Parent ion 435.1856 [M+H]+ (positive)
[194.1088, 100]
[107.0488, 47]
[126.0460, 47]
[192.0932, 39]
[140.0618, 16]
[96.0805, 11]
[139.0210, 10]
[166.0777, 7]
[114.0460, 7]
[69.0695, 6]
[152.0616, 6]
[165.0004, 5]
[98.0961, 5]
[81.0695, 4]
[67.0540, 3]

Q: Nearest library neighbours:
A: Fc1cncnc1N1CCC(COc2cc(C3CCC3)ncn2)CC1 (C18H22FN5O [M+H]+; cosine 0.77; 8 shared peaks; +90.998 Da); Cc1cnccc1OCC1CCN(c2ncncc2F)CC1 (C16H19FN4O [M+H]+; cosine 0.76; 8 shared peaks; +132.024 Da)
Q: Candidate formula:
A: C21H27FN4O3S
Q: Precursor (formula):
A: C21H28FN4O3S+
Q: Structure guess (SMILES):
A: c1(S(=O)(=O)C(C)C)ccc(CC(=O)NCC2CCN(c3ncc(F)cn3)CC2)cc1
Q: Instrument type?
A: Orbitrap ID-X
Q: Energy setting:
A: NCE 60%
